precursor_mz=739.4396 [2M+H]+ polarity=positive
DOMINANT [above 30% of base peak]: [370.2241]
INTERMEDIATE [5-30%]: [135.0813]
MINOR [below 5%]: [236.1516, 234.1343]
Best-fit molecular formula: C20H27N5O2. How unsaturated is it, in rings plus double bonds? 10. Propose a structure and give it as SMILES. COc1cc(CNC2CCN(c3nc(C(N)=O)nc(C)c3C)C2)ccc1C. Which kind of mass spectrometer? Bruker timsTOF Pro 2. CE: 20/40/60 eV combined. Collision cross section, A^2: 262.8.
